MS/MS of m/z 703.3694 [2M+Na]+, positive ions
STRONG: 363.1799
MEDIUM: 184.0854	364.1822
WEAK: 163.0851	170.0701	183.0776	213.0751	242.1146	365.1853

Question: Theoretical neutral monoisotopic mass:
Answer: 340.1899
Question: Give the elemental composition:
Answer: C19H24N4O2
Question: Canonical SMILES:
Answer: Cc1cccc(C)c1OCC(=O)NCC1CCCN1c1cccnn1
Question: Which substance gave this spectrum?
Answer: 2-(2,6-dimethylphenoxy)-N-{[1-(pyridazin-3-yl)pyrrolidin-2-yl]methyl}acetamide
Question: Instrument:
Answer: Bruker timsTOF Pro 2
Question: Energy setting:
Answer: 20/40/60 eV combined
Question: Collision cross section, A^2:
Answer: 270.0
